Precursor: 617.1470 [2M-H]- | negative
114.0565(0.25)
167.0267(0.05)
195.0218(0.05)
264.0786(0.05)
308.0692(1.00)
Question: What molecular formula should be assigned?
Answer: C15H16ClNO4
Question: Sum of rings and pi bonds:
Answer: 8
Question: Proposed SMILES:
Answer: O=C(NC1(C(=O)O)CCC1)C1COc2ccc(Cl)cc2C1
Question: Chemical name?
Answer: 1-(6-chloro-3,4-dihydro-2H-1-benzopyran-3-amido)cyclobutane-1-carboxylic acid
Question: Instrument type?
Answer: Bruker timsTOF Pro 2
Question: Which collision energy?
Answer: stepped 20/40/60 eV
Question: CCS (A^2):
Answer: 244.7
